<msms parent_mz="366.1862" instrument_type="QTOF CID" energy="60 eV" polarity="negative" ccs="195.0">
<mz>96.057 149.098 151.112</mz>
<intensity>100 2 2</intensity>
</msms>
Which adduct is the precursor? [M-H]-. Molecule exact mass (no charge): 367.1930. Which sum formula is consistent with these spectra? C18H29N3O3S. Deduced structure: Cc1cc(NC(=O)CCCC2CCCCC2)n(C2CCS(=O)(=O)C2)n1.
